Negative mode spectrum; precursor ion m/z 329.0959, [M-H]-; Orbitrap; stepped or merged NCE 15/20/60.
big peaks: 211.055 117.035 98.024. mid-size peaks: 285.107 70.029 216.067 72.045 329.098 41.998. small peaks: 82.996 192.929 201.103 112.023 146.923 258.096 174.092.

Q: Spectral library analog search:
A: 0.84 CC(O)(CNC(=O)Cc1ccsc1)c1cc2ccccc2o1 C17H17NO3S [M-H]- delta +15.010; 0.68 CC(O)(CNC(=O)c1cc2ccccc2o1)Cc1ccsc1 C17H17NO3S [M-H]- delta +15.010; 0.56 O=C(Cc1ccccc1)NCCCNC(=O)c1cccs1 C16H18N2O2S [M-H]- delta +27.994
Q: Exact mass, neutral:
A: 330.1038
Q: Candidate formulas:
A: C17H18N2O3S (-1.9 ppm), C10H21ClFN4O3P (+2.4 ppm), C17H15F5O (-3.4 ppm), C17H15FN2O4 (+4.8 ppm), C11H24Cl2N4OS (-4.9 ppm); 39 CHNOPSFCl formulas within 5 ppm
Q: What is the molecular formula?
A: C17H18N2O3S
Q: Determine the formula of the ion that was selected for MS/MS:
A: C17H17N2O3S-
Q: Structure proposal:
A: CC(O)(CNC(=O)NCc1cccs1)c1cc2ccccc2o1
